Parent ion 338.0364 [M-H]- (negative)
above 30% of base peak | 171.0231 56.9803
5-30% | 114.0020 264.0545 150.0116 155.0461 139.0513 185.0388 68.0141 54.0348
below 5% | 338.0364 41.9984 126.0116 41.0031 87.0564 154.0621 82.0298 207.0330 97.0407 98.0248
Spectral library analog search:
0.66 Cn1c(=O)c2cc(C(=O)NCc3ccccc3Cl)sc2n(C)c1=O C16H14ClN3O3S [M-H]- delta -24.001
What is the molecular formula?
C14H14ClN3O3S
What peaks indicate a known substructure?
41.9984 = cyanate
Resolved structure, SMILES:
c1c(SCC(=O)Nc2ccc(Cl)cc2)n(C)c(=O)n(C)c1=O
MS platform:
Orbitrap ID-X, MSn scans merged into one pseudo-MS2
Energy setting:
stepped or merged NCE 20/30/40/60
